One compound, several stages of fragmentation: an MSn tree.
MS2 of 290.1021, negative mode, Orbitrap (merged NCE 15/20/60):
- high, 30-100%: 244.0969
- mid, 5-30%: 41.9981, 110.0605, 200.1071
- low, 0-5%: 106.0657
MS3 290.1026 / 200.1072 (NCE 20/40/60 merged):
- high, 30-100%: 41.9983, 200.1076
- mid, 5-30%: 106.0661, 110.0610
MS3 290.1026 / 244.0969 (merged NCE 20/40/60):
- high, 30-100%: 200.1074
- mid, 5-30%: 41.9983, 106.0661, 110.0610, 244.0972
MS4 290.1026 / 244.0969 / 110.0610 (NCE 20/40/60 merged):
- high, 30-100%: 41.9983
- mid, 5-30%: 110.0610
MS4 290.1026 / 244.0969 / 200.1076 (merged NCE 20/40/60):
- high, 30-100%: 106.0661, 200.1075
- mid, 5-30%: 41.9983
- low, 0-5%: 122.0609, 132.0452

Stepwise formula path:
C15H16NO5-, minus C2H2O4 gives C13H14NO-
C15H16NO5-, minus CH2O2 gives C14H14NO3-, minus C8H6O2 gives C6H8NO-
C15H16NO5-, minus CH2O2 gives C14H14NO3-, minus CO2 gives C13H14NO-
ADDUCT	[M+HCOO]-
FORMULA	C14H15NO3
SMILES	Cc1ccc(NC(=O)C2CC=CC2)cc1C(=O)O
